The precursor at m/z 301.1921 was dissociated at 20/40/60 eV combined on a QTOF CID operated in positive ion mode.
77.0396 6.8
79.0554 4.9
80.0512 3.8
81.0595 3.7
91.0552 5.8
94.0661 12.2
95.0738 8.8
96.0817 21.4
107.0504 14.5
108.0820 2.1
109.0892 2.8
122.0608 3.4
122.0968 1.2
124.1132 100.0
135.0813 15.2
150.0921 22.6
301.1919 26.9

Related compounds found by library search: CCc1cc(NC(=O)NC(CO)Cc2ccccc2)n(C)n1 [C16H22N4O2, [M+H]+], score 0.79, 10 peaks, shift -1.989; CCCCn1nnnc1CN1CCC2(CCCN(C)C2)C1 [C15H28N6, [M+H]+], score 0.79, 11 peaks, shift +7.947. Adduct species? [M+H]+. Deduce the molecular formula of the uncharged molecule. C18H24N2O2. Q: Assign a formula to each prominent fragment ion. 150.0921 C9H12NO+; 135.0813 C9H11O+; 124.1132 C8H14N+; 107.0504 C7H7O+; 96.0817 C6H10N+. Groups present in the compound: amide; benzene ring. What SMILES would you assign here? CCOc1cccc(CNC(=O)c2cc(C)n(CC)c2C)c1.
